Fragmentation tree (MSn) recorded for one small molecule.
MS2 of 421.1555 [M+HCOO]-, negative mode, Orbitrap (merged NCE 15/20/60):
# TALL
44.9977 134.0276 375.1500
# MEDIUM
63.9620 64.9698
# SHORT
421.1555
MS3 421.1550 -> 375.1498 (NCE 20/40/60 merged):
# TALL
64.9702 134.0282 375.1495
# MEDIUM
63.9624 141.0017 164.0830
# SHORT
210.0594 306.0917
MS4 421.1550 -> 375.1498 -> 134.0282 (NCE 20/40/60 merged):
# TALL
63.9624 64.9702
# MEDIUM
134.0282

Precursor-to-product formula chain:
C19H25N4O5S- -(CH2O2)-> C18H23N4O3S- -(C14H15N3O)-> C4H8NO2S-
formula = C18H24N4O3S
smiles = Cn1cc(CCCNC(=O)c2cccc(S(=O)(=O)N3CCCC3)c2)cn1
